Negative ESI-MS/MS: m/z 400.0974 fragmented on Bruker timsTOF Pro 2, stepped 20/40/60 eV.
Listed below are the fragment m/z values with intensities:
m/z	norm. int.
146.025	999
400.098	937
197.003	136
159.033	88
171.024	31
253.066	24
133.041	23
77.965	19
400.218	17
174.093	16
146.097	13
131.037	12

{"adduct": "[M-H]-", "neutral_mass": "401.1045", "formula": "C19H19N3O5S", "smiles": "CC(C)C(C(=O)Nc1ccc(S(N)(=O)=O)cc1)N1C(=O)c2ccccc2C1=O", "name": "2-(1,3-dioxo-2,3-dihydro-1H-isoindol-2-yl)-3-methyl-N-(4-sulfamoylphenyl)butanamide"}
